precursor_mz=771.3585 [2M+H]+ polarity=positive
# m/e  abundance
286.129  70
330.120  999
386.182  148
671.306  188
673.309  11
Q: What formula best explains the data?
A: C19H23N5O4
Q: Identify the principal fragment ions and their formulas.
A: 386.182 C19H24N5O4+; 330.120 C15H16N5O4+
Q: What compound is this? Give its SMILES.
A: CC(C)(C)OC(=O)NC1(c2noc(-c3cccc4[nH]c(=O)[nH]c34)n2)CCCC1
Q: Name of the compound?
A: tert-butyl N-{1-[5-(2-oxo-2,3-dihydro-1H-1,3-benzodiazol-4-yl)-1,2,4-oxadiazol-3-yl]cyclopentyl}carbamate
Q: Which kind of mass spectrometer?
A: Bruker timsTOF Pro 2
Q: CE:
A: 20 eV
Q: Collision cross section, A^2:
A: 270.6
